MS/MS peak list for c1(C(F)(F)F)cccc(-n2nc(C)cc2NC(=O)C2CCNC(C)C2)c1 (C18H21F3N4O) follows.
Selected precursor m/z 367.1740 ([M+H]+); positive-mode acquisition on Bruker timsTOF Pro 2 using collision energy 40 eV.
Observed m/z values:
W [up to 5%]:
201.063 181.057 93.058 98.060 132.068 83.049 174.053
M [5 to 30%]:
98.097 108.081 83.086
S [over 30%]:
242.090 126.092
CCS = 184.6
